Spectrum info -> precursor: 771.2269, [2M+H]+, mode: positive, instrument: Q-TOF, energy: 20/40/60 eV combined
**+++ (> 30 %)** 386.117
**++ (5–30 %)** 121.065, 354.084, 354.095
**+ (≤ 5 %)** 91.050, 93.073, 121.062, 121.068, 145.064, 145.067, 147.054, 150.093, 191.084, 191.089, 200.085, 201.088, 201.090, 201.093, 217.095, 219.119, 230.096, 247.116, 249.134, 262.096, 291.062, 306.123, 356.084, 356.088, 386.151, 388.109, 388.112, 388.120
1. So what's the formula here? C19H19N3O4S
2. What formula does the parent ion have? C38H39N6O8S2+
3. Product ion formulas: 386.117 C19H20N3O4S+, 121.065 C8H9O+
4. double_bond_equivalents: 12
5. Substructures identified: methoxy; sulfonamide; benzene ring
6. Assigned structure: c12ccc(-c3nnc(NS(=O)(=O)c4cccc(COC)c4)o3)cc1CCC2
7. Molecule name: N-[5-(2,3-dihydro-1H-inden-5-yl)-1,3,4-oxadiazol-2-yl]-3-(methoxymethyl)benzene-1-sulfonamide
